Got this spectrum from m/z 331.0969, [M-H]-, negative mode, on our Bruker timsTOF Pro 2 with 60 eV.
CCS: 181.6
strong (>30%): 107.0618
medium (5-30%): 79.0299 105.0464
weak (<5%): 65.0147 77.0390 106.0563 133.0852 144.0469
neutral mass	332.1040
precursor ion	C16H16ClN4O2-
fragments	107.0618 C6H7N2-; 105.0464 C6H5N2-; 79.0299 C4H3N2-
formula	C16H17ClN4O2
rdbe	10
groups	amide, benzene ring, pyrazole, aryl chloride
smiles	CC(NC(=O)c1cnn2c1CCC2)(C(N)=O)c1cccc(Cl)c1
name	2-(3-chlorophenyl)-2-({4H,5H,6H-pyrrolo[1,2-b]pyrazol-3-yl}formamido)propanamide
